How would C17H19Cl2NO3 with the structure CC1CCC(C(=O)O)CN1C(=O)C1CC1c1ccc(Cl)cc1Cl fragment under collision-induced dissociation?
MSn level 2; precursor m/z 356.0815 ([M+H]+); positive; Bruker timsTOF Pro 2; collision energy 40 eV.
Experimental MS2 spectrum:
{"peak_list": [[212.9874, 2], [205.0167, 2], [188.0295, 3], [178.0191, 100], [177.0124, 6], [159.9795, 3], [158.9778, 2], [149.0163, 11], [144.1022, 16], [126.0929, 10], [115.0533, 4], [98.0969, 15]]}
Collision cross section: 181.8
